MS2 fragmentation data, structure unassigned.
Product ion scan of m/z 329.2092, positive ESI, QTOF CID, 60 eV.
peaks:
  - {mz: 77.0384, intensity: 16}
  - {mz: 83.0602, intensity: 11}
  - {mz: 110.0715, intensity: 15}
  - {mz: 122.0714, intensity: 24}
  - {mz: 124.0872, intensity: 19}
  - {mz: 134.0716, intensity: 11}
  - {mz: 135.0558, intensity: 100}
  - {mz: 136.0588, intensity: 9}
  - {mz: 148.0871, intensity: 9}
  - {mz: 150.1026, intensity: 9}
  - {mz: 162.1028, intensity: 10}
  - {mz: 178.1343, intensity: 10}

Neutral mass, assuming [M+H]+: 329.2092 - 1.0073 = 328.2019 Da.
Exam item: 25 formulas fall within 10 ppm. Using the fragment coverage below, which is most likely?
C14H25FN6O2 -1.2 ppm, 96%
C17H24N6O +2.3 ppm, 96%
C15H29N4O2P -2.7 ppm, 96%
Result: C17H24N6O (+2.3 ppm, RDBE 9). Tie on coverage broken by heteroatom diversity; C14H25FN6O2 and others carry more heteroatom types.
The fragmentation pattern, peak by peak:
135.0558 C7H7N2O+, loss of C10H18N4
134.0716 C7H8N3+, loss of C10H17N3O
124.0872 C6H10N3+, loss of C11H15N3O
122.0714 C6H8N3+, loss of C11H17N3O
110.0715 C5H8N3+, loss of C12H17N3O
Fragments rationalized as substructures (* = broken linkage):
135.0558 *C(=O)c1cc2n(n1)CCC2
110.0715 *N(*)c1cc(C)nn1C
Best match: N-[1-(1,3-dimethyl-1H-pyrazol-5-yl)piperidin-3-yl]-4H,5H,6H-pyrrolo[1,2-b]pyrazole-2-carboxamide (C17H24N6O), SMILES Cc1cc(N2CCCC(NC(=O)c3cc4n(n3)CCC4)C2)n(C)n1
Alternative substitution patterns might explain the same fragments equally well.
